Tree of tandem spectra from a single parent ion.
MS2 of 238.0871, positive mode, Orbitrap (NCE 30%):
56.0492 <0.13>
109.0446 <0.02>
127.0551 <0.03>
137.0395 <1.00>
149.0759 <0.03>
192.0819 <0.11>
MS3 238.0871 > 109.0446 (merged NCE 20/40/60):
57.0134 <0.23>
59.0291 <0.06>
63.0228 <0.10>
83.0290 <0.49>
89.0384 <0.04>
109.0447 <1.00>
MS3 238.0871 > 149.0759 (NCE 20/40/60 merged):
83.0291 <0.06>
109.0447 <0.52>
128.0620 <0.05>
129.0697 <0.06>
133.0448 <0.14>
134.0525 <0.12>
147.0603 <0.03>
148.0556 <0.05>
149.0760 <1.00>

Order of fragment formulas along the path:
C12H13FNO3+ -(C5H7NO3)-> C7H6F+
How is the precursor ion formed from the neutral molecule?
[M+H]+
Best-fit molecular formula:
C12H12FNO3
Which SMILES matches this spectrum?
Cc1cc(F)cc(C(=O)NC2(C(=O)O)CC2)c1
